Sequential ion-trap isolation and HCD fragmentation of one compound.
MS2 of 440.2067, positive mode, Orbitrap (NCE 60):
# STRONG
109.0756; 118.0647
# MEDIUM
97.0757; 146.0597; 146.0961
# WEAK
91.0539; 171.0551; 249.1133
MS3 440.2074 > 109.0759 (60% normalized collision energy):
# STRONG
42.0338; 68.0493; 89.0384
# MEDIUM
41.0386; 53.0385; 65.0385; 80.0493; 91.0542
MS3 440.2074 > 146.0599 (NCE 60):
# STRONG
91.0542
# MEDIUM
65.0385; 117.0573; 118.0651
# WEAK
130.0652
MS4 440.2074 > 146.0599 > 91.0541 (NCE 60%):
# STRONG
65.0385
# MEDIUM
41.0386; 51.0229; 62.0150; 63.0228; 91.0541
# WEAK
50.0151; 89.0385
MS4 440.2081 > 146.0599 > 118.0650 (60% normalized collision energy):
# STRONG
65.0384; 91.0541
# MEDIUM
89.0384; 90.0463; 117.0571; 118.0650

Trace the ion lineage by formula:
C26H26N5O2+ -(C17H18N4O)-> C9H8NO+ -(C2HNO)-> C7H7+
C26H26N5O2+ -(C17H18N4O)-> C9H8NO+ -(CO)-> C8H8N+
Question: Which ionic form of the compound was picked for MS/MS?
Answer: [M+H]+
Question: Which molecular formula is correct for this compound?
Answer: C26H25N5O2
Question: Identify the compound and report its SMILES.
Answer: Cc1cc(C)n(-c2nc(-c3ccccc3)cc(=O)n2CC(=O)N2CCCc3ccccc32)n1
